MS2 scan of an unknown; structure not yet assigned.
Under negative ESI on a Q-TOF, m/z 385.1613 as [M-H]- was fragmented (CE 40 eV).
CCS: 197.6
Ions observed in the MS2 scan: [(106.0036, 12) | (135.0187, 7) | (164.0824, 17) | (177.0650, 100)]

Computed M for [M-H]-: 385.1613 + 1.0073 = 386.1686
formula_candidates=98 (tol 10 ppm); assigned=C16H21F3N6O2; error=+2.0 ppm; rdbe=8
Formulas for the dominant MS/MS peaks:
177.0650 C7H8F3N2-, loss of C9H12N4O2
164.0824 C8H10N3O-, loss of C8H10F3N3O
135.0187 C4H2F3N2-, loss of C12H18N4O2
Solution: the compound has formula C16H21F3N6O2 and SMILES COCc1nc2n(n1)CC(NC(=O)c1cnn(C(C)C)c1C(F)(F)F)CC2.
